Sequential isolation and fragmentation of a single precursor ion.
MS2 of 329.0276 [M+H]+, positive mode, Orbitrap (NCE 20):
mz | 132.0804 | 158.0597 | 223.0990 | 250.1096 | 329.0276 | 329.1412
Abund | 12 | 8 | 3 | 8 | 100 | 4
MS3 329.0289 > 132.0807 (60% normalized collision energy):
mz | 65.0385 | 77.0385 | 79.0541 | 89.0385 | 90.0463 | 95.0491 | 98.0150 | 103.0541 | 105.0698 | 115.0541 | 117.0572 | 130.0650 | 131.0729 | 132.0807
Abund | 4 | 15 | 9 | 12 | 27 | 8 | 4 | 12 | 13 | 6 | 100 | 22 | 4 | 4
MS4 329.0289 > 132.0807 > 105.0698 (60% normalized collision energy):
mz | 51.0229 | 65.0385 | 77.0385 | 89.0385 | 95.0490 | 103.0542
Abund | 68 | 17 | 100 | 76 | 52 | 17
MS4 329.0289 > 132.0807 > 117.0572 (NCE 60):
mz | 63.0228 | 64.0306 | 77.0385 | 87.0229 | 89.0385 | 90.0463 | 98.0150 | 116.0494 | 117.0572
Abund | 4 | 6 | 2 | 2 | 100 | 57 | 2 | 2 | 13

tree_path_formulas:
C16H14BrN2O+ -(C7H4BrNO)-> C9H10N+ -(CHN)-> C8H9+
C16H14BrN2O+ -(C7H4BrNO)-> C9H10N+ -(CH3)-> C8H7N+
- What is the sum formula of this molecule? C16H13BrN2O
- In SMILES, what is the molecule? O=C1C(c2ccc(C)cc2)C=NN1c1ccc(Br)cc1
